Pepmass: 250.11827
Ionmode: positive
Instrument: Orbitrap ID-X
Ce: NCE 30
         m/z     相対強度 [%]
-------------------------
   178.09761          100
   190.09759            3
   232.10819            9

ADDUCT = [M+H]+
NEUTRAL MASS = 249.1113
FORMULA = C12H15N3O3
FRAGMENTS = 232.10819 C12H14N3O2+, 178.09761 C9H12N3O+
SMILES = Cc1cc(=O)n(CCC(=O)O)c2nn(C)c(C)c12
